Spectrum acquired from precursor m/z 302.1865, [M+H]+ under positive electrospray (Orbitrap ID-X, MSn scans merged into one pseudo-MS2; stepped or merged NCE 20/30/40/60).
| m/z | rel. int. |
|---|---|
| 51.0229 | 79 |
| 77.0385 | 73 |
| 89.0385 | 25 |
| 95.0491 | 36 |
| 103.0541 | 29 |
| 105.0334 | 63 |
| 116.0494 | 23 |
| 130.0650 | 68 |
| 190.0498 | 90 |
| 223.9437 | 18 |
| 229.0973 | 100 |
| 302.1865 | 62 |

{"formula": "C17H23N3O2", "precursor_ion": "C17H24N3O2+", "fragments": "229.0973 C13H13N2O2+; 77.0385 C6H5+; 51.0229 C4H3+", "neutral_losses": "C4H11N (diethylamine) to 229.0973", "groups": "amide; tertiary amine; benzene ring", "name": "N-[3-(diethylamino)propyl]-5-phenyl-3-isoxazolecarboxamide", "smiles": "CCN(CC)CCCNC(=O)c1cc(-c2ccccc2)on1"}
